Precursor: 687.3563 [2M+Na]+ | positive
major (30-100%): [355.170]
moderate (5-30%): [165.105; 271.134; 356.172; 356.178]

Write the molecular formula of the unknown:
C15H23F3N4O
Formula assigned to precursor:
C30H46F6N8NaO2+
What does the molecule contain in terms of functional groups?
amide, primary amine, piperidine, pyrazole, trifluoromethyl
Best-matching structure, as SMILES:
Cc1cc(C(=O)N2CC(N)CCC2C(F)(F)F)nn1C(C)(C)C
Identified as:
1-(1-tert-butyl-5-methyl-1H-pyrazole-3-carbonyl)-6-(trifluoromethyl)piperidin-3-amine
Instrument:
Bruker timsTOF Pro 2
Which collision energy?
20/40/60 eV combined
Collision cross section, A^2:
259.5
